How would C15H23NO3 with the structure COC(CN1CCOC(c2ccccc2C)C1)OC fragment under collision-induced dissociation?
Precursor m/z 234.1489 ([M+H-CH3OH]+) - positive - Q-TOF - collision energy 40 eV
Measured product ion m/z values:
# >30%
91.054,105.070,115.054,117.070,119.086
# 5-30%
130.065,131.085,144.081
CCS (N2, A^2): 152.2
